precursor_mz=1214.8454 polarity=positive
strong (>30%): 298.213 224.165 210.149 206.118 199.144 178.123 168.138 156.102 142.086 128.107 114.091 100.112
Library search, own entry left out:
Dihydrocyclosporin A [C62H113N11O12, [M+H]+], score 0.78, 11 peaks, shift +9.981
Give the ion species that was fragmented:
[M+H]+
Elemental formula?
C63H111N11O12
Is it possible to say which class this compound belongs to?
Peptoid-peptide hybrids
Canonical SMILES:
C=CC=CCC(C)C(O)C1C(=O)NC(CC)C(=O)N(C)CC(=O)N(C)C(CC(C)C)C(=O)NC(C(C)C)C(=O)N(C)C(CC(C)C)C(=O)NC(C)C(=O)NC(C)C(=O)N(C)C(CC(C)C)C(=O)N(C)C(CC(C)C)C(=O)N(C)C(C(C)C)C(=O)N1C
Compound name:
Voclosporin
Instrument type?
Orbitrap ID-X
CE:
merged NCE 20/30/60
